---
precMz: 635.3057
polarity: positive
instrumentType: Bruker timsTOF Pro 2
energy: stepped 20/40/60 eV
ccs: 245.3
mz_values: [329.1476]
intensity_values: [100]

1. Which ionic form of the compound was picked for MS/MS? [2M+Na]+
2. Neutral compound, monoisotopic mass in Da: 306.1580
3. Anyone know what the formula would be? C16H22N2O4
4. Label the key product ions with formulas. 329.1476 C16H22N2NaO4+
